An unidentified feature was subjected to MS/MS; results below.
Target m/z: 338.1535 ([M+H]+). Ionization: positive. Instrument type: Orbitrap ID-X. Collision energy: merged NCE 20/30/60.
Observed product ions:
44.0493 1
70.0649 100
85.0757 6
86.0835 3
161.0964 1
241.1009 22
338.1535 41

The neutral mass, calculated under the [M+H]+ assumption, is 338.1535 - 1.0073 = 337.1462 Da.
23 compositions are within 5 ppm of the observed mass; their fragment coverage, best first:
C14H17F2N7O -0.1 ppm, 100%
C16H23N3O3S +0.6 ppm, 100%
C10H24N7O2PS +3.7 ppm, 100%
Coverage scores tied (C16H23N3O3S, C14H17F2N7O); formula set to C16H23N3O3S (+0.6 ppm, RDBE 7).
Explaining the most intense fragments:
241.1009 C11H17N2O2S+, loss of C5H7NO
85.0757 C4H9N2+, loss of C12H15NO3S
70.0649 C4H8N+, loss of C12H16N2O3S; pyrrolinium (proline/pyrrolidine immonium)
Putative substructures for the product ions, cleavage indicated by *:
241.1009 *N1CCN(S(=O)(=O)c2ccc(C)cc2)CC1
85.0757 *N1CCN(*)CC1
70.0649 *C1CCCN1
This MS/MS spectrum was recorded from Cc1ccc(S(=O)(=O)N2CCN(C(=O)C3CCCN3)CC2)cc1, which has the formula C16H23N3O3S.
